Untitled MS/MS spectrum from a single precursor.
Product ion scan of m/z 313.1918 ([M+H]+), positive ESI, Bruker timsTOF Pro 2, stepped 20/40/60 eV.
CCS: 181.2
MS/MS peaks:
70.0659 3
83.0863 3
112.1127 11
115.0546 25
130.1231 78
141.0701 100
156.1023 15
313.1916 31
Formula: C19H24N2O2. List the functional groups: alcohol; urea; benzene ring; piperidine. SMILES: CC1(CO)CCN(C(=O)NCc2ccc3ccccc3c2)CC1. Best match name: 4-(hydroxymethyl)-4-methyl-N-[(naphthalen-2-yl)methyl]piperidine-1-carboxamide.
